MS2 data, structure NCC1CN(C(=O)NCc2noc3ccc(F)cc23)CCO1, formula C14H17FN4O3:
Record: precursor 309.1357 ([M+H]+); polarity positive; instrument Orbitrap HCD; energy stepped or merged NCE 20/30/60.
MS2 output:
117.102 999 C5H13N2O+
56.049 388 C3H6N+
143.081 185 C6H11N2O2+
74.060 172 C3H8NO+
309.136 142 C14H18FN4O3+
100.075 87 C5H10NO+
98.060 65 C5H8NO+
88.075 55 C4H10NO+
125.071 32 C6H9N2O+
88.039 28 C3H6NO2+
70.065 27 C4H8N+
168.045 24
